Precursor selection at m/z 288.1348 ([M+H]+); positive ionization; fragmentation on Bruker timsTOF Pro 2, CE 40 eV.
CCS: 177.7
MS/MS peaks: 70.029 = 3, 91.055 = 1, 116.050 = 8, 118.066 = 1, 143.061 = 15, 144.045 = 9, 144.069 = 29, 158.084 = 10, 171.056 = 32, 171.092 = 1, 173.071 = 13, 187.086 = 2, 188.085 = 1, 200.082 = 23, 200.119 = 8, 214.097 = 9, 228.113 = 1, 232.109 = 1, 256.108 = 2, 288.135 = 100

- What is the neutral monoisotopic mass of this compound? 287.1270
- Which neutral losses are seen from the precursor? C3H6O2 (C3H6O2 (methyl acetate or propionic acid)) to 214.097, C4H8O2 (C4H8O2) to 200.082
- Best-fit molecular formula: C15H17N3O3
- Which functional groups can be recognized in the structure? amide, alcohol, benzene ring, morpholine, imidazole
- Deduced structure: O=C(c1ccc(-n2ccnc2)cc1)N1CCOC(CO)C1
